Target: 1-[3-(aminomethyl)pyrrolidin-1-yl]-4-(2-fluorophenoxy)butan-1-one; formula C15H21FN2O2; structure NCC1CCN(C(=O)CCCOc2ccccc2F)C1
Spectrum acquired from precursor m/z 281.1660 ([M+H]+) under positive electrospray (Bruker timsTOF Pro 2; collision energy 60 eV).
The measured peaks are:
1) moz=69.034, ab=10, annotation=C4H5O+
2) moz=70.065, ab=10, annotation=C4H8N+
3) moz=77.039, ab=10
4) moz=83.029, ab=13, annotation=C5H4F+
5) moz=84.080, ab=100, annotation=C5H10N+
6) moz=95.029, ab=65, annotation=C6H4F+
7) moz=97.045, ab=14, annotation=C6H6F+
8) moz=125.040, ab=32, annotation=C7H6FO+
Collision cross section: 160.6
